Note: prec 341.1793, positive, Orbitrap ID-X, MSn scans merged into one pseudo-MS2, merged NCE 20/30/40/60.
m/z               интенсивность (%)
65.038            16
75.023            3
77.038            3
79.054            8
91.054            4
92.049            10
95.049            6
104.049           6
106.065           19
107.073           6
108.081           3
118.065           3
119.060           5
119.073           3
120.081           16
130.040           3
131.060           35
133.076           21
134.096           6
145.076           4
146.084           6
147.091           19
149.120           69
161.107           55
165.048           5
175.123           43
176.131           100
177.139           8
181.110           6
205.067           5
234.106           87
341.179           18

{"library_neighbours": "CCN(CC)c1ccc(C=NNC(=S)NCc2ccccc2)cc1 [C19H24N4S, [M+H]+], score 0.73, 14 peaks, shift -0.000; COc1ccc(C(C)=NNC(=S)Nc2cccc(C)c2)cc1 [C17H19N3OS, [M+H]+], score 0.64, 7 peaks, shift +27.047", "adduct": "[M+H]+", "candidate_formulas": "C19H24N4S (-0.4 ppm), C18H28O4S (+3.5 ppm), C16H30F2OS2 (+4.1 ppm); 20 CHNOPSFCl formulas within 5 ppm", "formula": "C19H24N4S", "smiles": "c1cc(C)cc(NC(=S)NN=Cc2ccc(N(CC)CC)cc2)c1"}
